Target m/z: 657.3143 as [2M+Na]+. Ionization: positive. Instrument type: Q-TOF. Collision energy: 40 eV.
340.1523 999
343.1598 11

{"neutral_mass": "317.1627", "formula": "C18H23NO4", "fragments": "340.1523 C18H23NNaO4+"}
